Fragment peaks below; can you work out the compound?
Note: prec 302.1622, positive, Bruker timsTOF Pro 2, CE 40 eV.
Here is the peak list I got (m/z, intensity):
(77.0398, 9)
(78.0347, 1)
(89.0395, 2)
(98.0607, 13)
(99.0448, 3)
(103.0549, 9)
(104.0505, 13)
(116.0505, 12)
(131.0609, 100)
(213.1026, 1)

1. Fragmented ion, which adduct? [M+H]+
2. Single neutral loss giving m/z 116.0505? C7H14N4O2
3. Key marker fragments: 77.0398 = phenyl
4. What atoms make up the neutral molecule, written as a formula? C15H19N5O2
5. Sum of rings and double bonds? 9
6. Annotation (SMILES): CCOC1CC(C(=O)NCc2ccc(-c3nnn[nH]3)cc2)C1
